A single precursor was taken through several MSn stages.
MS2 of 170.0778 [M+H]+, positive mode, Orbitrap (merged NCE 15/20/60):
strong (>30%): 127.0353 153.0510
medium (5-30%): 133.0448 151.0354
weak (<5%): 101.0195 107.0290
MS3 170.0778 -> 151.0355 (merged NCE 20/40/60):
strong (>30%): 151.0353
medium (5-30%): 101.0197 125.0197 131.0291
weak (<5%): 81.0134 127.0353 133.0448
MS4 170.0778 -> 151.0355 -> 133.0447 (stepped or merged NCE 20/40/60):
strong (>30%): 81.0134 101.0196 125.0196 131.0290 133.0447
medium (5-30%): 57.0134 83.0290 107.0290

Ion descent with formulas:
C9H10F2N+ -(H5N)-> C9H5F2+
Formula	C9H9F2N
Smiles	Fc1cc(C2CC2N)ccc1F
